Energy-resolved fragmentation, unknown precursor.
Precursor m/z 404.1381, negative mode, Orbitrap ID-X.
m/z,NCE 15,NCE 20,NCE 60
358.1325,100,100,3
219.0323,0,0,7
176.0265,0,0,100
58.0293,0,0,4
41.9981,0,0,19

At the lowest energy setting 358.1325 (C19H21ClN3O2-) is the base peak; at the highest, 176.0265 (C10H7ClN-) is.
{"adduct": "[M+HCOO]-", "fragments": "358.1325 C19H21ClN3O2-; 176.0265 C10H7ClN-; 41.9981 CNO-", "formula": "C19H22ClN3O2", "smiles": "CC(=O)NC1CCC(NC(=O)c2cc(-c3ccc(Cl)cc3)c[nH]2)CC1", "name": "4-(4-chlorophenyl)-N-(4-acetamidocyclohexyl)-1H-pyrrole-2-carboxamide"}
